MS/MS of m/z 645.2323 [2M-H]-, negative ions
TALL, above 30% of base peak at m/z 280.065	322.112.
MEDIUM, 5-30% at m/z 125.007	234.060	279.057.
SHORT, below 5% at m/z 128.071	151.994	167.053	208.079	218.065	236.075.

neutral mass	323.1191
formula	C16H21NO4S
smiles	C(=O)(O)C1CCCCN1C(=O)c1ccc(S(=O)C(C)C)cc1
instrument	Bruker timsTOF Pro 2
collision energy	stepped 20/40/60 eV
ccs	245.4
